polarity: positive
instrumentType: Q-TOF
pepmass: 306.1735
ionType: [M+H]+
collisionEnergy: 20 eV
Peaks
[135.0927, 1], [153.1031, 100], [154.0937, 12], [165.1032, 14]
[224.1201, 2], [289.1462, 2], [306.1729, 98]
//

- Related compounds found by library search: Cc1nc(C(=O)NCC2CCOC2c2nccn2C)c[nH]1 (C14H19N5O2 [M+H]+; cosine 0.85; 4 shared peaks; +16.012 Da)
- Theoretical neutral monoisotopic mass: 305.1652
- Proposed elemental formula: C15H20FN5O
- What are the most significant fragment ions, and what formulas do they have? 165.1032 C9H13N2O+; 153.1031 C8H13N2O+
- Substructure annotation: imidazole; pyrimidine; aryl fluoride
- Propose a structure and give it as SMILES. CCc1ncnc(NCC2CCOC2c2nccn2C)c1F
